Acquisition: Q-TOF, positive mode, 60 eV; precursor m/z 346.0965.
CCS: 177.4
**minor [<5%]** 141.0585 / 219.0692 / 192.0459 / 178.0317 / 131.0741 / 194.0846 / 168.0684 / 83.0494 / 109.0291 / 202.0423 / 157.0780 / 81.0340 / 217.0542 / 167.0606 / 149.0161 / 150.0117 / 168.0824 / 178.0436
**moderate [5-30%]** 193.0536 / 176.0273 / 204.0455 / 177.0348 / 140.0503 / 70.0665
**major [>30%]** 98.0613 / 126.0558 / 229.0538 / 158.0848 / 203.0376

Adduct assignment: [M+H]+. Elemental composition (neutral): C17H16ClN3O3. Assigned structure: Cc1cnc2c(NC(=O)C(C)N3C(=O)CCC3=O)cccc2c1Cl.
